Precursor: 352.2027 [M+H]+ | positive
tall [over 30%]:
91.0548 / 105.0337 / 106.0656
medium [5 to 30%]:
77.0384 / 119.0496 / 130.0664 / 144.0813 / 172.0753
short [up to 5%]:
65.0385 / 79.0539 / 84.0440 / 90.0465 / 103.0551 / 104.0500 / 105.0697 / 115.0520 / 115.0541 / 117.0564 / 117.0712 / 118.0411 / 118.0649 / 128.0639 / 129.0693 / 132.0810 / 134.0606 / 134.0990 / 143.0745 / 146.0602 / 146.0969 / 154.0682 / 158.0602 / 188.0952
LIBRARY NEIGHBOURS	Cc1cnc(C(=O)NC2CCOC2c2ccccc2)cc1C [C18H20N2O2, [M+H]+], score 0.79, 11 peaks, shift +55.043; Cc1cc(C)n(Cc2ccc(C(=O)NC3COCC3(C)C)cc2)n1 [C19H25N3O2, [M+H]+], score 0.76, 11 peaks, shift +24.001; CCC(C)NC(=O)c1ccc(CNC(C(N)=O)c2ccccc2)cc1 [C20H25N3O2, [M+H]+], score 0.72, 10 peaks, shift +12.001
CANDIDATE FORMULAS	C13H27ClFN7O (+1.3 ppm), C21H25N3O2 (+2.1 ppm), C19H30NO3P (-2.6 ppm), C11H23F2N9O2 (+3.3 ppm), C17H21N9 (+9.8 ppm); 32 CHNOPSFCl formulas within 10 ppm
FORMULA	C21H25N3O2
RDBE	11
GROUPS	amide; lactam; tertiary amine; benzene ring
SMILES	CN(C)Cc1ccc(C(=O)NC2CCC(=O)NC2c2ccccc2)cc1
NAME	rac-4-[(dimethylamino)methyl]-N-[(2R,3S)-6-oxo-2-phenylpiperidin-3-yl]benzamide
INSTRUMENT	Bruker timsTOF Pro 2
COLLISION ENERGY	60 eV
CCS	188.2
